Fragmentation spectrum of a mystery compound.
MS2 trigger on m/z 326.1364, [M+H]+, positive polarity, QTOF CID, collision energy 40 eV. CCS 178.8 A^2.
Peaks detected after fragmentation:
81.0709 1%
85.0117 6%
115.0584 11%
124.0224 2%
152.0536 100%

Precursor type [M+H]+; M(neutral) = 326.1364 - 1.0073 = 325.1291 Da.
Accurate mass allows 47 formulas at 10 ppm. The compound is C15H23N3OS2 (+2.7 ppm, 6 rings plus double bonds).
So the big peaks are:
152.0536 C8H10NS+, loss of C7H14N2OS
115.0584 C6H11S+, loss of C9H13N3OS
85.0117 C4H5S+, loss of C11H19N3OS
Give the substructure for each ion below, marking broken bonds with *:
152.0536 *C(C)c1csc(C2CC2)n1
115.0584 *CC1(C)CCCS1
85.0117 *C1(*)CCCS1
The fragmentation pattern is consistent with CC1(CNC(=O)NC(C)c2csc(C3CC3)n2)CCCS1, formula C15H23N3OS2.
Can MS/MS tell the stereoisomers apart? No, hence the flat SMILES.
